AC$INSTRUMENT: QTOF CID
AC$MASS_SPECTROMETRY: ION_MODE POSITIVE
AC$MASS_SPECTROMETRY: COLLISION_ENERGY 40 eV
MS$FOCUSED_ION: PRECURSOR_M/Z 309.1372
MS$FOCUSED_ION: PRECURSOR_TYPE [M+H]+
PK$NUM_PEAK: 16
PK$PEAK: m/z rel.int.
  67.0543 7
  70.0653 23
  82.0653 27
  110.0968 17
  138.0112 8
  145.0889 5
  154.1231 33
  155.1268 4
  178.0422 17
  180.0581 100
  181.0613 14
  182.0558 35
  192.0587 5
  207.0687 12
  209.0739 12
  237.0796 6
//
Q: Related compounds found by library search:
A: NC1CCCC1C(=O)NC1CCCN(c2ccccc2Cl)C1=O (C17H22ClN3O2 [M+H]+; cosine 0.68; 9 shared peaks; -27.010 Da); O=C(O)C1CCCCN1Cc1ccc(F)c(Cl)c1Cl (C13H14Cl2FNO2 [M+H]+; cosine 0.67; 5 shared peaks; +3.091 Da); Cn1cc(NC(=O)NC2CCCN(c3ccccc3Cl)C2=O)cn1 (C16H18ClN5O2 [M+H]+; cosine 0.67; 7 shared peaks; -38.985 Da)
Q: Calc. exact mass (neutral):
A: 308.1292
Q: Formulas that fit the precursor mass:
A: C16H21ClN2O2 (+2.5 ppm), C22H16N2 (-4.6 ppm), C12H25N2O3PS (-7.9 ppm); 35 CHNOPSFCl formulas within 10 ppm
Q: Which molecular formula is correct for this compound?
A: C16H21ClN2O2
Q: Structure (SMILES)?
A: O=C1C(NC2CCOCC2)CCCN1c1ccccc1Cl
Q: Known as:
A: 1-(2-chlorophenyl)-3-[(oxan-4-yl)amino]piperidin-2-one
